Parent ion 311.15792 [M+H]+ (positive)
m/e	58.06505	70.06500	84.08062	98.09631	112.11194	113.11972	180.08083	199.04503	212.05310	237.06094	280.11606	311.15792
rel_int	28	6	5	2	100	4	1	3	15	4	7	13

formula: C19H22N2S
fragments: 280.11606 C18H18NS+; 212.05310 C13H10NS+; 112.11194 C7H14N+; 70.06500 C4H8N+; 58.06505 C3H8N+
diagnostic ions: 84.08062 = tetrahydropyridinium (piperidine type)
rdbe: 10
class: Organoheterocyclic compounds > Benzothiazines > Phenothiazines
groups: tertiary amine; aniline nitrogen; benzene ring; piperidine
smiles: C(C1CCCN(C)C1)N1c2ccccc2Sc2ccccc21
name: Pecazine
instrument: Orbitrap ID-X
collision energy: NCE 30
